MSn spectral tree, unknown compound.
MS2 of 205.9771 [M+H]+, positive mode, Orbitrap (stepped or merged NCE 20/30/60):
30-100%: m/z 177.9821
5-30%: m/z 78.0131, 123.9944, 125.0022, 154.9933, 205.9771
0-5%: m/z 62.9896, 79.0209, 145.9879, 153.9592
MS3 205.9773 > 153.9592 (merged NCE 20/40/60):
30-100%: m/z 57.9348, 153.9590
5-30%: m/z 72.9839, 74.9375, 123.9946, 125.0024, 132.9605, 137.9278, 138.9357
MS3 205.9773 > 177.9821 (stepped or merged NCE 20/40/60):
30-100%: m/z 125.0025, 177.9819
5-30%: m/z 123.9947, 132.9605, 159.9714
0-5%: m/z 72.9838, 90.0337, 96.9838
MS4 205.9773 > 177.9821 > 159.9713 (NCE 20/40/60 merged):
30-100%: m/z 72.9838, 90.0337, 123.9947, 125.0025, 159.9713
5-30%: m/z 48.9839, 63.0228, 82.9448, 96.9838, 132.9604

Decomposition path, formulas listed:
C7H6Cl2NO2+ -(CO)-> C6H6Cl2NO+ -(H2O)-> C6H4Cl2N+
{"formula": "C7H5Cl2NO2", "smiles": "O=C(O)Cc1ncc(Cl)cc1Cl"}
